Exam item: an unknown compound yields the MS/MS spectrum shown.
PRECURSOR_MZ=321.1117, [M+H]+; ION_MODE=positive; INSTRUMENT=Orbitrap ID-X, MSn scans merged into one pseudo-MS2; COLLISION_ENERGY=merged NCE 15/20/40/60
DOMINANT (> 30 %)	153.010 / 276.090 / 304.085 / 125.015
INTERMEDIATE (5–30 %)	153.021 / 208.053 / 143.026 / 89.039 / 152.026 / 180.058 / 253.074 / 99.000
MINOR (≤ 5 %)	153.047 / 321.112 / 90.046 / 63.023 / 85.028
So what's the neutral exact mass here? 320.1040. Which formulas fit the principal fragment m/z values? 304.085 C15H15ClN3O2+, 276.090 C14H15ClN3O+, 153.010 C8H6ClO+. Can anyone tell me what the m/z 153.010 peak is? C8H6ClO+. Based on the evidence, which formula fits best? C15H17ClN4O2. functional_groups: amide; benzene ring; pyrazole; aryl chloride. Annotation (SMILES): Cc1cc(C(=O)NC(C)(Cn2cccn2)C(N)=O)ccc1Cl.
